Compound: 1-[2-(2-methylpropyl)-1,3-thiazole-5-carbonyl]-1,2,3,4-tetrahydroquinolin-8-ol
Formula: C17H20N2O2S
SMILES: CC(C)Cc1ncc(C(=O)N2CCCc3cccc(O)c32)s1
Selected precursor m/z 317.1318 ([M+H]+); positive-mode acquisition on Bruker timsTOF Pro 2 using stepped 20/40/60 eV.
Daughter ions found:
s (above 30% of base peak) | 317.1325 [C17H21N2O2S+]	142.0692 [C7H12NS+]	99.0142 [C4H5NS+]
m (5-30%) | 100.0216 [C4H6NS+]	148.0398 [C8H6NO2+]	176.0714 [C10H10NO2+]	92.0498 [C6H6N+]	148.0762 [C9H10NO+]
w (below 5%) | 149.0833 [C9H11NO+]	130.0654 [C9H8N+]	140.0532 [C7H10NS+]	103.0548 [C8H7+]	141.0603 [C7H11NS+]	131.0495 [C9H7O+]	134.0608 [C8H8NO+]	133.0530 [C8H7NO+]
